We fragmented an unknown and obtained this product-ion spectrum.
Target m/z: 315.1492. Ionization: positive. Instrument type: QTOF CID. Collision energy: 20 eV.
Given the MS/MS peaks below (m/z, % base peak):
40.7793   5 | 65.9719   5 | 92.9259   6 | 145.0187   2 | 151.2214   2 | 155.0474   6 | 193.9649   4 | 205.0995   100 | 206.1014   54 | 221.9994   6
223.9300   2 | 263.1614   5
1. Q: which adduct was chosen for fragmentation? [M+H]+
2. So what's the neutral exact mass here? 314.1413
3. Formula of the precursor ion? C13H23N4O3S+
4. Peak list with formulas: 205.0995 C8H17N2O2S+
5. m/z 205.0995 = C8H17N2O2S+
6. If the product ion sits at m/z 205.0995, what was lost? C5H6N2O
7. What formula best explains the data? C13H22N4O3S
8. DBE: 5
9. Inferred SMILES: CS(=O)(=O)NCC1CCN(Cc2noc(C3CC3)n2)CC1
10. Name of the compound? N-({1-[(5-cyclopropyl-1,2,4-oxadiazol-3-yl)methyl]piperidin-4-yl}methyl)methanesulfonamide
